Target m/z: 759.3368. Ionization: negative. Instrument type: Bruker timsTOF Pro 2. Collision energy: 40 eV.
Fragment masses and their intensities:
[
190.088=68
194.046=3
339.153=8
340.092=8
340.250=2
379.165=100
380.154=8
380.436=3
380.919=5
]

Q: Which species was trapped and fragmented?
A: [2M-H]-
Q: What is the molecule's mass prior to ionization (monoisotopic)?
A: 380.1712
Q: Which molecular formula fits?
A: C20H23F3N2O2
Q: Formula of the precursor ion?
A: C40H45F6N4O4-
Q: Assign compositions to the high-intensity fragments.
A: 190.088 C11H12NO2-
Q: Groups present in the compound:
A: alcohol; urea; benzene ring; trifluoromethyl
Q: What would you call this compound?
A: 3-(2-hydroxy-4-phenylbutyl)-1-{1-[4-(trifluoromethyl)phenyl]ethyl}urea
Q: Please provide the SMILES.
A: CC(NC(=O)NCC(O)CCc1ccccc1)c1ccc(C(F)(F)F)cc1
